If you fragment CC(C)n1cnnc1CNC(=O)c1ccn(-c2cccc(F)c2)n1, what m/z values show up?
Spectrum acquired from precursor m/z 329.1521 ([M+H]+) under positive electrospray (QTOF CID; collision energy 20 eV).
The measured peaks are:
# ABUNDANT (over 30%)
189.046 [C10H6FN2O+] / 287.106 [C13H12FN6O+] / 329.153 [C16H18FN6O+]
# LESS ABUNDANT (5 to 30%)
269.095 [C13H10FN6+]
# LOW ABUNDANCE (up to 5%)
124.087 [C6H10N3+] / 188.062 [C10H7FN3+]
